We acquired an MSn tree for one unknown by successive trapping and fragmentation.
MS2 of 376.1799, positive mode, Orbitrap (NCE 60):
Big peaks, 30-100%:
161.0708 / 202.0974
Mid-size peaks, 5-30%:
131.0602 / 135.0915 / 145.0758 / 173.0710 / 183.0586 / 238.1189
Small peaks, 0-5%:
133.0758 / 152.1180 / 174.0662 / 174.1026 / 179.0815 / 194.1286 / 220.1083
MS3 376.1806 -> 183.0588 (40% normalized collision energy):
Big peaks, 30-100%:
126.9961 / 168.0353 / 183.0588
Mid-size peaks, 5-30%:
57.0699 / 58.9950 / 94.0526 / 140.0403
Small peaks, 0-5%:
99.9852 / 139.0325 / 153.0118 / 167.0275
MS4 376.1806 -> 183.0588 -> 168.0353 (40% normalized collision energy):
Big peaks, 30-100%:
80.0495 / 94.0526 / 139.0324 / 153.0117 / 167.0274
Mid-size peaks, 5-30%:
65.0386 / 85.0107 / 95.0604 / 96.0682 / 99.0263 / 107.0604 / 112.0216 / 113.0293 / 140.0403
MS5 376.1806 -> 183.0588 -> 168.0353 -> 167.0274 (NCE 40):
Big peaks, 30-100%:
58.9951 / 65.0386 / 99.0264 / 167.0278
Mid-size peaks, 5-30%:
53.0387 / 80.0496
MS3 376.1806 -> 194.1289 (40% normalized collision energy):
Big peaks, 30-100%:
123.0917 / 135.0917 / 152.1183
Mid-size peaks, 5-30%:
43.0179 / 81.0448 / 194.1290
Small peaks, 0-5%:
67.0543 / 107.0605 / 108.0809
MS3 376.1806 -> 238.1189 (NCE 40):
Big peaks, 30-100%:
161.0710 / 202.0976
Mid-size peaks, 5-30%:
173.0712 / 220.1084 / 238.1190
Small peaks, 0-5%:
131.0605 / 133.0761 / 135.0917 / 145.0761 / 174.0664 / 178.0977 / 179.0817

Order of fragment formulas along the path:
C18H26N5O2S+ -(C10H15N3O)-> C8H11N2OS+ -(CH3)-> C7H8N2OS+ -(H)-> C7H7N2OS+
C18H26N5O2S+ -(C8H10N2OS)-> C10H16N3O+
How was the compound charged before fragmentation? [M+H]+
Neutral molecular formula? C18H25N5O2S
Enter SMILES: s1c(C(C)(C)C)cnc1NC(=O)c1cnn2c1CC(CNC(C)=O)CC2
